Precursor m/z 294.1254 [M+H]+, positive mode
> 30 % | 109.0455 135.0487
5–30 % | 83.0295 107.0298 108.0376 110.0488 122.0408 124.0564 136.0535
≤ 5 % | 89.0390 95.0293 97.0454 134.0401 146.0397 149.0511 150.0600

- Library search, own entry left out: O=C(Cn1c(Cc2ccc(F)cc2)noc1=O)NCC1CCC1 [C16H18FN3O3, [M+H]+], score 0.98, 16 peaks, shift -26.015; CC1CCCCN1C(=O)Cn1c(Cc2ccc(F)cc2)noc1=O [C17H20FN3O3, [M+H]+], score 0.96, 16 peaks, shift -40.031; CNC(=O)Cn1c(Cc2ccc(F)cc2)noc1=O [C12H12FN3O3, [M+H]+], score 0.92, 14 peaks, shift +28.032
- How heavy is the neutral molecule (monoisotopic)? 293.1176
- Based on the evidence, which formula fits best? C14H16FN3O3
- Neutral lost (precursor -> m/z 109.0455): C7H11N3O3
- Structural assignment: CCCNC(=O)Cn1c(Cc2ccc(F)cc2)noc1=O
- Instrument: Bruker timsTOF Pro 2
- CE: 60 eV
- CCS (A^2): 159.2
